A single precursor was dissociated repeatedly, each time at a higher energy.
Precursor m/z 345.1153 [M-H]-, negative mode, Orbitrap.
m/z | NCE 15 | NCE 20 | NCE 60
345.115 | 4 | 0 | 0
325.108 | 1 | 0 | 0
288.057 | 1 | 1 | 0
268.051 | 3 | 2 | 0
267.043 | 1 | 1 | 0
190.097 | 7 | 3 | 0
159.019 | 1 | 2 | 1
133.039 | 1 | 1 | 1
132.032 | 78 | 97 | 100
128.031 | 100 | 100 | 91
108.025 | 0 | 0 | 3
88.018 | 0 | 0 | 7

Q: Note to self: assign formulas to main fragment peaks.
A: 128.031 C6H4F2N-
Q: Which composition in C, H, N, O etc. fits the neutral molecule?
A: C17H16F2N4O2
Q: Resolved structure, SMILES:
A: CN(C)Cc1noc2ccc(NC(=O)Nc3c(F)cccc3F)cc12
